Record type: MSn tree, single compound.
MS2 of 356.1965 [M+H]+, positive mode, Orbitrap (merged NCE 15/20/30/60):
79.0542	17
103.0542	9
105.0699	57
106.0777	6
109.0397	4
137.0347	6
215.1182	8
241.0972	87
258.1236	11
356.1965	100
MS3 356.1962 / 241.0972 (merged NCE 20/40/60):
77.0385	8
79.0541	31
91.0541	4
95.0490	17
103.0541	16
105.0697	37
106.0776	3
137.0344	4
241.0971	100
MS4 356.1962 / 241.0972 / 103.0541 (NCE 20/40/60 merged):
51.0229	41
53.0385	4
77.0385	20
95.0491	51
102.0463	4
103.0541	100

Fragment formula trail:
C20H26N3O3+, minus C6H13NO gives C14H13N2O2+, minus C6H6N2O2 gives C8H7+
Q: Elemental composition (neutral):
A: C20H25N3O3
Q: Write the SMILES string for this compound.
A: Cc1cccc(Oc2ccc(NC(=O)NC3(C)CCOCC3)cn2)c1C
